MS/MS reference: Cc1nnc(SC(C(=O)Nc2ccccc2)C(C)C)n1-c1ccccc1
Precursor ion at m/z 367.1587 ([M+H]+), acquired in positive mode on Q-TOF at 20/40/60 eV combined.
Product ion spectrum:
M/Z	height
77.039	10
92.050	11
93.057	6
118.066	5
120.045	9
190.044	24
191.051	15
192.060	62
246.107	56
274.102	100
276.099	7
367.159	38
